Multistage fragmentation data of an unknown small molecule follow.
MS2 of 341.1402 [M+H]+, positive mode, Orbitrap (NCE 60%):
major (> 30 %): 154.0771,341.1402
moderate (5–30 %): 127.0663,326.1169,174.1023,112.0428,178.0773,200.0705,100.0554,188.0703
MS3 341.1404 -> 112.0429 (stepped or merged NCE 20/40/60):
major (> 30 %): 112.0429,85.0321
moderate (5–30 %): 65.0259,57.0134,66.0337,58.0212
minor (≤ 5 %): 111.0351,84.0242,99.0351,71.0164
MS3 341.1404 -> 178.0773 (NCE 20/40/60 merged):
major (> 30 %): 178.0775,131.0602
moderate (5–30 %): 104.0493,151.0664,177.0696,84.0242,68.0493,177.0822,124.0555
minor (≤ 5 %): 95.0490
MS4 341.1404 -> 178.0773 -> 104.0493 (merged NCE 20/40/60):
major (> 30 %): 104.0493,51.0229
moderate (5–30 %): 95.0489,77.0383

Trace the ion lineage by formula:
C18H18FN4O2+ -(C13H13N2O2)-> C5H5FN2+
C18H18FN4O2+ -(C9H9NO2)-> C9H9FN3+ -(C2H3FN2)-> C7H6N+
formula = C18H17FN4O2
smiles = CCc1ncnc(N2CC3C(=O)N(c4ccccc4)C(=O)C3C2)c1F
